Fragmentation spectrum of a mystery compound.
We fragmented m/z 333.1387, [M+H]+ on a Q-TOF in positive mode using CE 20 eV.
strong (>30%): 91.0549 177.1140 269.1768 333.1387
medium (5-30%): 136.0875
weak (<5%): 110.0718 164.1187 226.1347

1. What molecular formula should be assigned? C16H20N4O2S
2. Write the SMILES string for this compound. Cc1ccnc(N2CCN(S(=O)(=O)Cc3ccccc3)CC2)n1
